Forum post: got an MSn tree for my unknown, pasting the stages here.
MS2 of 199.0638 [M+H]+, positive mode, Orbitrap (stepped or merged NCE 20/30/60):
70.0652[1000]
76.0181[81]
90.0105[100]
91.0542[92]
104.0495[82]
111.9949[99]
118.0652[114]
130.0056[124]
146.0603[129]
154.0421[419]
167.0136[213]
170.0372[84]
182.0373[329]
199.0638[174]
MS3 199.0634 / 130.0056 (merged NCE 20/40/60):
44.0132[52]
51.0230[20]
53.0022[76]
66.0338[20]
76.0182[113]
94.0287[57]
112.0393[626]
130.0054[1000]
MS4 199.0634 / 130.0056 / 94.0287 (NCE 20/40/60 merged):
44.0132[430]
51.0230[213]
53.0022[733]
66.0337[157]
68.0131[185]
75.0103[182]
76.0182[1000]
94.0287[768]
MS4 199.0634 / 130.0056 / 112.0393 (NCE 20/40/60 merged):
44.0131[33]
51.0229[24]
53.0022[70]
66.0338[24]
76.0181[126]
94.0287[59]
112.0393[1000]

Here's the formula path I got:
C9H12ClN2O+, minus C4H7N gives C5H5ClNO+, minus ClH gives C5H4NO+
Empirical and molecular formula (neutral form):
C9H11ClN2O
Based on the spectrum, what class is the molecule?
Organooxygen compounds / Ethers
Which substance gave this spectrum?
Tebanicline
Resolved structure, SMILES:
Clc1ccc(OCC2CCN2)cn1
